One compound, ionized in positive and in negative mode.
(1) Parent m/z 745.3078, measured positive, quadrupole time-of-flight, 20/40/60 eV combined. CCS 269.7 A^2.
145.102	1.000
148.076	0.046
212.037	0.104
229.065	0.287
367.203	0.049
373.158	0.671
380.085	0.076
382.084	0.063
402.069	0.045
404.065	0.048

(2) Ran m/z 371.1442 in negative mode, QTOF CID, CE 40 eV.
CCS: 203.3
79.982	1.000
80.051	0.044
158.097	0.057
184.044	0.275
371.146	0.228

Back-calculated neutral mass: 372.1503 from 745.3078 as [2M+H]+; 372.1515 from 371.1442 as [M-H]-.
Q: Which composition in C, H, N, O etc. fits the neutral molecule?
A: C20H24N2O3S
Q: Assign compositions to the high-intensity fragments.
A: from the [2M+H]+ precursor, 373.158 C20H25N2O3S+; 212.037 C9H10NO3S+; 148.076 C9H10NO+; 145.102 C11H13+
Q: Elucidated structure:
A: c1ccc2c(c1)C(C)(C)CC2NC(=O)c1cc(S(N)(=O)=O)cc(C)c1C
